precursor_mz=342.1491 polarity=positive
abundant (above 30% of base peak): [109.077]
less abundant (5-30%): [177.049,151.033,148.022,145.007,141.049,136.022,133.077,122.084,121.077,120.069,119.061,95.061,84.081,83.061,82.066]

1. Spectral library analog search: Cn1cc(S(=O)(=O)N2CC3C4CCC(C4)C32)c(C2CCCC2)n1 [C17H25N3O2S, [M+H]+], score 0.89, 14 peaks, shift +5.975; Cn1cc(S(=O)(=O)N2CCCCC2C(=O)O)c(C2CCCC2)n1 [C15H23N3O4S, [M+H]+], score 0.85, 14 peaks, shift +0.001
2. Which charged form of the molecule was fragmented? [M+H]+
3. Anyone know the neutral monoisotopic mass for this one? 341.1409
4. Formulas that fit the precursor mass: C15H23N3O4S (+2.6 ppm), C14H26Cl2FN3O (-5.5 ppm), C14H26F2NO2PS (+8.3 ppm), C15H20FN3O5 (+9.2 ppm); 54 CHNOPSFCl formulas within 10 ppm
5. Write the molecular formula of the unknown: C15H23N3O4S
6. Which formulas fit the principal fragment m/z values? 151.033 C7H7N2S+; 145.007 C4H5N2O2S+; 141.049 C6H9N2S+; 133.077 C8H9N2+; 121.077 C7H9N2+; 109.077 C6H9N2+; 95.061 C5H7N2+; 82.066 C5H8N+
7. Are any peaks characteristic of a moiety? 84.081 = tetrahydropyridinium (piperidine type)
8. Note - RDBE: 6
9. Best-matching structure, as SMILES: c1c(S(=O)(=O)N2CCCC(C(=O)O)C2)c(C2CCCC2)nn1C
10. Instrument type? Bruker timsTOF Pro 2
11. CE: 60 eV
12. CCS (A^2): 177.2
